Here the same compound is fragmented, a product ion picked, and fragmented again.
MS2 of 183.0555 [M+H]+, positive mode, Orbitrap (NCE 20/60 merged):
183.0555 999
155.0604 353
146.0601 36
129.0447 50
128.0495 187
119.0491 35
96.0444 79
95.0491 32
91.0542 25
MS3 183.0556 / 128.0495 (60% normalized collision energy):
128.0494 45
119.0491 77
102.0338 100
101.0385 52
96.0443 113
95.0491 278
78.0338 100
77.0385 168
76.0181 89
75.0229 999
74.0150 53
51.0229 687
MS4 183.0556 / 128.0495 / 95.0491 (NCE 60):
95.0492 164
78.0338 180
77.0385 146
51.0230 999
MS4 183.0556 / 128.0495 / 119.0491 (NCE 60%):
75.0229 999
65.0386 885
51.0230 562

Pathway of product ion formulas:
C11H7N2O+, minus C2HNO gives C9H6N+
Formula: C11H6N2O
Smiles: O=C1c2ncccc2-c2cccnc21
Name: 1,8-Diazafluoren-9-one
